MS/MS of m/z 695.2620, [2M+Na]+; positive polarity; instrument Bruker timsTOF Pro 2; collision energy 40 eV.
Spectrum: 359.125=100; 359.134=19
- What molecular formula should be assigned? C14H20N6O2S
- Deduce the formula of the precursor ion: C28H40N12NaO4S2+
